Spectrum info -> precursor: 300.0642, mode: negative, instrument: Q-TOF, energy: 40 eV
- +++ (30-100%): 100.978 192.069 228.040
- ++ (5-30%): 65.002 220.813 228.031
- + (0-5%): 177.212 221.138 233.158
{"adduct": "[M-H]-", "formula": "C13H16ClNO5", "smiles": "o1c(Cl)ccc1C(=O)N(CCC(=O)O)C1CCOCC1"}
